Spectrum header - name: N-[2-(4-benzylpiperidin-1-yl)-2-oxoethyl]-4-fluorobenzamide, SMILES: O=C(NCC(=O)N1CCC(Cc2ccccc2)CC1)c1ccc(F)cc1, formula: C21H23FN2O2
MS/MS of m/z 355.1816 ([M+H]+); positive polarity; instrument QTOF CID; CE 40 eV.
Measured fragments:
peak_list <- data.frame(mz_array = c(188.144, 176.144, 174.128, 152.051, 131.086, 123.024, 117.070, 95.029, 91.054),
  intensity_array = c(3, 100, 5, 3, 2, 99, 5, 9, 7),
  annotation = c(NA, NA, NA, "C8H7FNO+", "C10H11+", "C7H4FO+", "C9H9+", "C6H4F+", "C7H7+"))
Ion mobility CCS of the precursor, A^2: 193.0
